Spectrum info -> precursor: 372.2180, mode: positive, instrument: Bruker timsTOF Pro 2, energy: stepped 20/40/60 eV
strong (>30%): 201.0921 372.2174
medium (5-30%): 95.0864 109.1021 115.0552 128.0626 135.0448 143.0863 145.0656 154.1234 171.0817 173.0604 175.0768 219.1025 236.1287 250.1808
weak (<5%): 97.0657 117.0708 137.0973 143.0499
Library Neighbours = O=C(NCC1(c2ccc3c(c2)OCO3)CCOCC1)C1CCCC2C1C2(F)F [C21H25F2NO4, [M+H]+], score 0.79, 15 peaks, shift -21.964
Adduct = [M+H]+
Neutral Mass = 371.2097
Formula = C22H29NO4
Name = N-{[4-(1,3-dioxaindan-5-yl)oxan-4-yl]methyl}-2-{bicyclo[2.2.1]heptan-2-yl}acetamide
Smiles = O=C(CC1CC2CCC1C2)NCC1(c2ccc3c(c2)OCO3)CCOCC1
